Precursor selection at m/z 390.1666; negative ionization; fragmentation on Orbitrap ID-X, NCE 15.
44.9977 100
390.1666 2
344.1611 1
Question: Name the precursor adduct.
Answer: [M+HCOO]-
Question: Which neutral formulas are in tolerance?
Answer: C13H24ClN7O2 (+1.1 ppm), C18H23N3O4 (-1.3 ppm), C19H24FN3S (+2.6 ppm), C12H29Cl2N5O2 (-4.2 ppm); 23 CHNOPSFCl formulas within 5 ppm
Question: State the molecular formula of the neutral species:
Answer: C18H23N3O4
Question: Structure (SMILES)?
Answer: C(NC(C)=O)C1CN(C(=O)c2ccc3c(c2)CCC(=O)N3C)CCO1
